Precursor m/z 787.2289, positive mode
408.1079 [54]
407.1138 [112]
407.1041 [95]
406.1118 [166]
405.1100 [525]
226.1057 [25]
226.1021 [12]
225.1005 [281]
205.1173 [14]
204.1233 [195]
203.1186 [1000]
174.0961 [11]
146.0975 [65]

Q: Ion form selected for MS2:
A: [2M+Na]+
Q: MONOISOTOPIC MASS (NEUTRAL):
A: 382.1197
Q: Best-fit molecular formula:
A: C20H19ClN4O2
Q: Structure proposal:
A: NC(=O)C1(c2ccccc2)CCN(Cc2nc(-c3cccc(Cl)c3)no2)C1
Q: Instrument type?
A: Bruker timsTOF Pro 2
Q: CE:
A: 60 eV
Q: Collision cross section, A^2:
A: 265.2
